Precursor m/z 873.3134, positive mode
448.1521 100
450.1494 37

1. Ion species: [2M+Na]+
2. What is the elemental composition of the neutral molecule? C22H24ClN5O2
3. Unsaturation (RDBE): 13
4. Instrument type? Bruker timsTOF Pro 2
5. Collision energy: 40 eV
6. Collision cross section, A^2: 272.1
